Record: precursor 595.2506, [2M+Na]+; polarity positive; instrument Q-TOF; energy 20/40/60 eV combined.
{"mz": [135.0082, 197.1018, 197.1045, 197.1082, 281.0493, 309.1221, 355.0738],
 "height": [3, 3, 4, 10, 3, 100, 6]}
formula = C16H18N2O3
fragments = 309.1221 C16H18N2NaO3+, 197.1082 C13H13N2+, 197.1045 C11H14N2Na+
rdbe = 9
smiles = Cc1cccc2[nH]cc(CCNC(=O)C3CC3C(=O)O)c12
name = 2-{[2-(4-methyl-1H-indol-3-yl)ethyl]carbamoyl}cyclopropane-1-carboxylic acid
